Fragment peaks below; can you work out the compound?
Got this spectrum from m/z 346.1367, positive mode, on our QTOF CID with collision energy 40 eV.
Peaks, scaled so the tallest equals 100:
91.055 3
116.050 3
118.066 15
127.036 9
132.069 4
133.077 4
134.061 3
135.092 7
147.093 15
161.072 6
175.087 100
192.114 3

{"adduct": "[M+H]+", "formula": "C18H17F2N3O2", "smiles": "CN1C(=O)CC(NC(=O)Cc2c(F)cccc2F)C1c1cccnc1"}
